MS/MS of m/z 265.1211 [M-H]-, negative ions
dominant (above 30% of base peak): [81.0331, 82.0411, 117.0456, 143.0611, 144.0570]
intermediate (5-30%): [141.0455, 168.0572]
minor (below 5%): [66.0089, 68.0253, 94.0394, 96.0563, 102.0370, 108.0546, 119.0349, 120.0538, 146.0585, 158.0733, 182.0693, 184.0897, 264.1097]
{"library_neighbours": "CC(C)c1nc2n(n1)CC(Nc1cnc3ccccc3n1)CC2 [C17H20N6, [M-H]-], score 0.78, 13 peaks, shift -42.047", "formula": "C14H14N6", "smiles": "c1ccc2nc(NC3CCc4ncnn4C3)cnc2c1", "instrument": "Bruker timsTOF Pro 2", "collision_energy": "60 eV", "ccs": "161.4"}
